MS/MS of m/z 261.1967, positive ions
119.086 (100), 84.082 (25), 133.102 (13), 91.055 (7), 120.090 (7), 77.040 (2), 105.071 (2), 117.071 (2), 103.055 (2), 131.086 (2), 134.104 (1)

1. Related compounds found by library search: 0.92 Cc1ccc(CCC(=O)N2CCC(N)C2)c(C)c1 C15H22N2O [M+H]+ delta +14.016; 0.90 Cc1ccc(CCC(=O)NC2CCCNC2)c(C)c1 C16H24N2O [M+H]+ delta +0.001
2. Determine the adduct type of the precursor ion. [M+H]+
3. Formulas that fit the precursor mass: C16H24N2O (+2.2 ppm), C13H25FN2O2 (-2.2 ppm), C14H29O2P (-4.2 ppm), C15H29ClO (-4.9 ppm), C9H21FN8 (+8.1 ppm)
4. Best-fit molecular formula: C16H24N2O
5. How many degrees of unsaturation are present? 6
6. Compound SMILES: Cc1ccc(CCC(=O)N2CCC(N)CC2)c(C)c1
7. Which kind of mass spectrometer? Bruker timsTOF Pro 2
8. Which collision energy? 40 eV
9. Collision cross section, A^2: 161.0
